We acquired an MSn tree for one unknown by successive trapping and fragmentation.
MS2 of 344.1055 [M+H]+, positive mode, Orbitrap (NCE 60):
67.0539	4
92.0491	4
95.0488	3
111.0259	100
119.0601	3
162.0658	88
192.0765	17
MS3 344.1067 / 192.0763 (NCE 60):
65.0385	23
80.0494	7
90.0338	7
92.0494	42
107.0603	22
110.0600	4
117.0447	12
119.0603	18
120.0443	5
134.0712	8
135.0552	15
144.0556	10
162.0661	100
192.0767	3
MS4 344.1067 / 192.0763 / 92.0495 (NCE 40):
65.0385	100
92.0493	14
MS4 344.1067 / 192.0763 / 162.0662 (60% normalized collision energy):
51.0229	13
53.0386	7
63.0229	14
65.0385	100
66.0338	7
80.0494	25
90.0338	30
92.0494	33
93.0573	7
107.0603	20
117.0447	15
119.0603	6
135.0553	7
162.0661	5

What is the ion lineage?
C17H18N3O3S+, minus C8H8OS gives C9H10N3O2+, minus C3H4N2O2 gives C6H6N+
C17H18N3O3S+, minus C8H8OS gives C9H10N3O2+, minus CH2O gives C8H8N3O+
Elemental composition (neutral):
C17H17N3O3S
Best-matching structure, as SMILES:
Cc1ccc(CCc2nc(-c3cc4c([nH]c3=O)CCOC4)no2)s1
